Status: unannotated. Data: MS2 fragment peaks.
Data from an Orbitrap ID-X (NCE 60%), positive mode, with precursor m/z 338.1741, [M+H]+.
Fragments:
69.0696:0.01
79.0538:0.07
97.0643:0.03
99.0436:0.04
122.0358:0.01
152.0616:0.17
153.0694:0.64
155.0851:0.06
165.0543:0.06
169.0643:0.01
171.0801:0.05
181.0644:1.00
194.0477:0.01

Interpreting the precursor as [M+H]+ gives M = 338.1741 - 1.0073, i.e. 337.1668 Da.
5 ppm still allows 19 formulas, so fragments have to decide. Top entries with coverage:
C15H24N5O2P +0.2 ppm, 51%
C11H21F2N7O3 -1.7 ppm, 89%
C14H20FN7O2 +1.7 ppm, 50%
C21H23NO3 -2.9 ppm, 99%
C12H25FN5O3P -3.2 ppm, 54%
Selected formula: C21H23NO3 (error -2.9 ppm, RDBE 11).
Subformula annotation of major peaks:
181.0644 C13H9O+, loss of C8H15NO2
165.0543 C9H9O3+, loss of C12H15N
155.0851 C12H11+, loss of C9H13NO3
153.0694 C12H9+, loss of C9H15NO3
152.0616 C12H8+, loss of C9H16NO3
99.0436 C5H7O2+, loss of C16H17NO
97.0643 C6H9O+, loss of C15H15NO2
79.0538 C6H7+, loss of C15H17NO3
Annotated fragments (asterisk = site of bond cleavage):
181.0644 *C(=O)c1ccc(-c2ccccc2)cc1
155.0851 *c1ccc(-c2ccccc2)cc1
153.0694 *c1ccc(-c2ccccc2)cc1
152.0616 *c1ccc(-c2ccccc2)cc1
Spectrum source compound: O=C(NC1CCC2OCCOC2C1)c1ccc(-c2ccccc2)cc1, C21H23NO3.
